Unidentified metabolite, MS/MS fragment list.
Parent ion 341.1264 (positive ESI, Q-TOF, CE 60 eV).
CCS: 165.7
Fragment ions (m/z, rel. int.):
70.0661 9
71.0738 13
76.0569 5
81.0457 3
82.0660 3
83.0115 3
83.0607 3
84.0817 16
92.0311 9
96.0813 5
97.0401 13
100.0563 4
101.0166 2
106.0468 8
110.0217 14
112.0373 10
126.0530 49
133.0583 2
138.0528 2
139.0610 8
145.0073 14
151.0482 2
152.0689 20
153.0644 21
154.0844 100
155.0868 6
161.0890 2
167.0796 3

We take [M+H]+, so the intact neutral weighs 341.1264 - 1.0073 = 340.1191 Da.
Of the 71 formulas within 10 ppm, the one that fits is C12H19F3N4O2S (+3.1 ppm, RDBE 4).
Observed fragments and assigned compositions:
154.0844 C6H11F3N+, loss of C6H9N3O2S
153.0644 C5H8F3N2+, loss of C7H12N2O2S
152.0689 C6H9F3N+, loss of C6H11N3O2S
145.0073 C4H5N2O2S+, loss of C8H15F3N2
126.0530 C4H7F3N+, loss of C8H13N3O2S
112.0373 C3H5F3N+, loss of C9H15N3O2S
110.0217 C3H3F3N+, loss of C9H17N3O2S
84.0817 C5H10N+, loss of C7H10F3N3O2S
71.0738 C4H9N+, loss of C8H11F3N3O2S
Result: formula C12H19F3N4O2S, SMILES CC1CN(CC(F)(F)F)CCN(S(=O)(=O)c2ccnn2C)C1
